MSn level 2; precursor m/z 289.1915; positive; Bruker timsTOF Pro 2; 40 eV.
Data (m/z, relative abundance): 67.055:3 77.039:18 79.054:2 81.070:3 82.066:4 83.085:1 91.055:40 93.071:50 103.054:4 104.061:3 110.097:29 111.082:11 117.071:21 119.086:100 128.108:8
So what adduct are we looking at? [M+H]+. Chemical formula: C17H24N2O2. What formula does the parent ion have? C17H25N2O2+. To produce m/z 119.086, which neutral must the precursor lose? C8H14N2O2. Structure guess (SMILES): CCc1ccccc1CNC(=O)NCC1CC2CCC1O2.
